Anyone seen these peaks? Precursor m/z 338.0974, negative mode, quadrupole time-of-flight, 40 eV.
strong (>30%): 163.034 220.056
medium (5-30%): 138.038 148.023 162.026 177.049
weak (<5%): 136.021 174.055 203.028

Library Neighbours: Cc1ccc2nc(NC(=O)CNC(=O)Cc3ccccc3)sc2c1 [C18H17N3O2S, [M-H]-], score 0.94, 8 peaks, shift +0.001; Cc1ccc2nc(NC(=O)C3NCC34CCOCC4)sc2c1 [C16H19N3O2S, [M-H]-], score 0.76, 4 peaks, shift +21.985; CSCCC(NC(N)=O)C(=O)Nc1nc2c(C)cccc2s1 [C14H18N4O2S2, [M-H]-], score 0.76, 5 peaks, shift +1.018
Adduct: [M-H]-
Formula: C18H17N3O2S
Fragments: 220.056 C10H10N3OS-; 177.049 C9H9N2S-; 163.034 C8H7N2S-; 162.026 C8H6N2S-; 148.023 C8H6NS-
Groups: amide; benzene ring; thiazole
Smiles: Cc1cccc2sc(NC(=O)CNC(=O)Cc3ccccc3)nc12
